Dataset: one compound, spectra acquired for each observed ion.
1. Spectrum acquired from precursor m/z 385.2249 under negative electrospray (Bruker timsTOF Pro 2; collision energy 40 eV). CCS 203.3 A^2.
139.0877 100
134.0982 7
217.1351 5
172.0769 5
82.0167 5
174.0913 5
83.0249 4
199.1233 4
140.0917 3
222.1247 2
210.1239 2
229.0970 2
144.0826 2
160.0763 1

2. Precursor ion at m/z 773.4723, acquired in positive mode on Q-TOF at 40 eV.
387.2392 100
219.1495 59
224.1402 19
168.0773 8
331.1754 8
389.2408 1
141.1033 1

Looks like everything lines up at 386.2322 from 385.2249 as [M-H]-; 386.2325 from 773.4723 as [2M+H]+ neutral.
Q: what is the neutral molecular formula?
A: C21H30N4O3
Q: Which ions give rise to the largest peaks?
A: from the [2M+H]+ precursor, 387.2392 C21H31N4O3+, 331.1754 C17H23N4O3+, 224.1402 C11H18N3O2+, 219.1495 C13H19N2O+, 168.0773 C7H10N3O2+
Q: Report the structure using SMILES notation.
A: Cc1cc(C)c(NC(=O)CN(C)CC(=O)Nc2cc(C(C)(C)C)no2)c(C)c1
